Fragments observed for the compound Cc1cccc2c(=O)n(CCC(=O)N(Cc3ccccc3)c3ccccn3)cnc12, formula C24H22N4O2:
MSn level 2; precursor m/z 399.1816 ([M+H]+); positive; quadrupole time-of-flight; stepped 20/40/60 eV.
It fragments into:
91.0545  100% C7H7+
95.0606  2% C5H7N2+
118.0653  4% C8H8N+
121.0400  3% C6H5N2O+
131.0608  4% C8H7N2+
161.0715  84% C9H9N2O+
185.1080  6% C12H13N2+
215.0822  83% C12H11N2O2+
239.1184  79% C15H15N2O+
399.1822  13% C24H23N4O2+
CCS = 185.1
